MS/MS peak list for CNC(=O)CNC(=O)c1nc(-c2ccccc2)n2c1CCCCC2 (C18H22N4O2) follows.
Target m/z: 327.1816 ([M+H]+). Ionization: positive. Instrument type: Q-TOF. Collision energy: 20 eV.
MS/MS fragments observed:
327.183 / 52
309.171 / 3
296.140 / 46
268.145 / 56
257.129 / 5
239.119 / 100
Ion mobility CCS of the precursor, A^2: 182.4
